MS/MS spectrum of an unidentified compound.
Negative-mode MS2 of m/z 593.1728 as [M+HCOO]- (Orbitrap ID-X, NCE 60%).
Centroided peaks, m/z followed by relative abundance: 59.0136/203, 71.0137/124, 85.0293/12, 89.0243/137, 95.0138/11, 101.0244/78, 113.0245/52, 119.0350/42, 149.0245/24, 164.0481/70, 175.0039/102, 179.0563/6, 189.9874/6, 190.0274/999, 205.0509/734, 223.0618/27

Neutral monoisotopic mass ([M+HCOO]-): 593.1728 - 44.9982 = 548.1746 Da
299 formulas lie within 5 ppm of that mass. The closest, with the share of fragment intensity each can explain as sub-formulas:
C19H29ClN8O9 0.0 ppm, 100%
C25H26F6N2O5 0.0 ppm, 100%
C30H30Cl2N4O2 0.0 ppm, 100%
C24H36O10S2 -0.7 ppm, 100%
C23H32O15 +0.9 ppm, 100%
Equal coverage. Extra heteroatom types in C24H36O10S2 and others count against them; C23H32O15 stands (+0.9 ppm, RDBE 8).
Fragment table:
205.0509 C11H9O4-, loss of C13H24O13
190.0274 C10H6O4-, loss of C14H27O13
89.0243 C3H5O3-, loss of C21H28O14
71.0137 C3H3O2-, loss of C21H30O15
59.0136 C2H3O2-, loss of C22H30O15; acetate or sugar cross-ring ion
Matched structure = Sibiricose A6, C23H32O15, COc1cc(C=CC(=O)OC2C(O)C(CO)OC2(CO)OC2OC(CO)C(O)C(O)C2O)cc(OC)c1O
Chemical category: Hydroxycinnamic acids and derivatives
